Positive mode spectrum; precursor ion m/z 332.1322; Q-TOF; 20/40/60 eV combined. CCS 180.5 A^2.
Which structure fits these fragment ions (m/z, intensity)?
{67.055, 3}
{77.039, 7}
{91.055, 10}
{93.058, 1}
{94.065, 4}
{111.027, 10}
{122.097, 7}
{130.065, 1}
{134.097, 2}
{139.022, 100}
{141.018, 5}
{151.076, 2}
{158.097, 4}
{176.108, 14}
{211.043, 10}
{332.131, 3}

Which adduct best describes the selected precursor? [M+H]+. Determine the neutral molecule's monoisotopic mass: 331.1242. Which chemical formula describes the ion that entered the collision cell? C18H22NO3S+. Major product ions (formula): 211.043 C10H11O3S+; 176.108 C11H14NO+; 139.022 C7H7OS+; 122.097 C8H12N+; 111.027 C6H7S+; 94.065 C6H8N+; 91.055 C7H7+; 77.039 C6H5+. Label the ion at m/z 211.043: C10H11O3S+. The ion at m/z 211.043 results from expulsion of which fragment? C8H11N. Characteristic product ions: 91.055 = benzyl/tropylium; 77.039 = phenyl. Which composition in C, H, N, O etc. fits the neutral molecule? C18H21NO3S. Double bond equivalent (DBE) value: 9. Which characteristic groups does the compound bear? amide; benzene ring. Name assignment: N-(2-ethylphenyl)-3-(4-methylbenzenesulfonyl)propanamide. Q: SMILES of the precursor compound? CCc1ccccc1NC(=O)CCS(=O)(=O)c1ccc(C)cc1.
